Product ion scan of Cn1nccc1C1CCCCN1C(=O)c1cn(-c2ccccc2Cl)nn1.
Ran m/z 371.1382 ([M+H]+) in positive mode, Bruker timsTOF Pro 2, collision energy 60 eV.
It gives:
strong (>30%): 84.081 [C5H10N+] 111.000 [C6H4Cl+] 117.058 [C8H7N+] 123.000 150.011 178.006
medium (5-30%): 80.050 [C5H6N+] 83.061 [C4H7N2+] 94.066 [C6H8N+] 95.061 [C5H7N2+] 105.045 [C6H5N2+] 114.034 116.050 [C8H6N+] 121.076 [C7H9N2+] 133.076 [C8H9N2+] 138.011 149.108 [C9H13N2+] 169.076 180.021 234.103
CCS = 192.2
